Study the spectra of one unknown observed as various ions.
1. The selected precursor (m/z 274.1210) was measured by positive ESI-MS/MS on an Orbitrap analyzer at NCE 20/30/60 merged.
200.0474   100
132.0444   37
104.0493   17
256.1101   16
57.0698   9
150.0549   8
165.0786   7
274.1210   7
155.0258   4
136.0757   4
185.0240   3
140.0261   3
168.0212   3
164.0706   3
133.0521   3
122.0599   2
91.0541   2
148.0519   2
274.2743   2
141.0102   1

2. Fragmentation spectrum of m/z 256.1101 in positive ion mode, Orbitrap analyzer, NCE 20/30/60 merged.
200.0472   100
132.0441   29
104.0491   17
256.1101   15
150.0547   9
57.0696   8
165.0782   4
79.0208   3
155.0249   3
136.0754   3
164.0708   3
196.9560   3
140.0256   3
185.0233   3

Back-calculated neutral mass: 273.1137 from 274.1210 as [M+H]+, 273.1134 from 256.1101 as [M+H-H2O]+.
1. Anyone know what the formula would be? C13H20ClNO3
2. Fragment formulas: from the [M+H]+ precursor, 256.1101 C13H19ClNO2+; 200.0474 C9H11ClNO2+; 150.0549 C8H8NO2+; 132.0444 C8H6NO+; 57.0698 C4H9+
3. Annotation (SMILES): COc1c(O)ccc(C(O)CNC(C)(C)C)c1Cl
